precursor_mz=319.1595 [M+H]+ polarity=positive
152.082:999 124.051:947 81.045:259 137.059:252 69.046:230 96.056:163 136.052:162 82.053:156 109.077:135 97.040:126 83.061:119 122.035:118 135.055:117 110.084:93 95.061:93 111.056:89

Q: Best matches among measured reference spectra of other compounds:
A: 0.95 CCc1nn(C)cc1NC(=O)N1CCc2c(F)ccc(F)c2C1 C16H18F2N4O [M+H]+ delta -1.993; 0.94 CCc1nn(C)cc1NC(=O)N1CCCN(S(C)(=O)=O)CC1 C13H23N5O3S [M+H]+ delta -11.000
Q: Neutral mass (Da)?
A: 318.1514
Q: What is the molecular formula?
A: C16H22N4OS
Q: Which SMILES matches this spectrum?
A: CCc1nn(C)cc1NC(=O)N1CCc2sccc2C1CC
Q: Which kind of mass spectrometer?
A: Bruker timsTOF Pro 2
Q: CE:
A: 60 eV
Q: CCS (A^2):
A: 183.8
